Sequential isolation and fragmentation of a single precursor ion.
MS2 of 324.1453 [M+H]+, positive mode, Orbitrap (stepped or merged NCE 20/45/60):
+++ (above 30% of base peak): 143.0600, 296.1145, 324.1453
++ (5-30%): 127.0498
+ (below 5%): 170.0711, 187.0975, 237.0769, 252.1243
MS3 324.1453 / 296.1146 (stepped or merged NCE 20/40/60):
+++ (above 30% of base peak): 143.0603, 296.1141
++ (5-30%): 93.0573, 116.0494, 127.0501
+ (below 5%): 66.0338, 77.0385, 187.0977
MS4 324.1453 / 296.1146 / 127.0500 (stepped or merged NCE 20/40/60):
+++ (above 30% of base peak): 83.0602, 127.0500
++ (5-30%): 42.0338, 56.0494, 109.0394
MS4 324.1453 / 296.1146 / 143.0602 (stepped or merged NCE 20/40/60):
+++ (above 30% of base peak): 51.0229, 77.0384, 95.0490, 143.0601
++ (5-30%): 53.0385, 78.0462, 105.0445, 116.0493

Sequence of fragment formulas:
C17H18N5O2+, minus C2H4 gives C15H14N5O2+, minus C10H7N3 gives C5H7N2O2+
Molecular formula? C17H17N5O2. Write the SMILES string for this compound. CCOC(=O)c1cnn(-c2cc(Nc3ccccc3)ncn2)c1C.
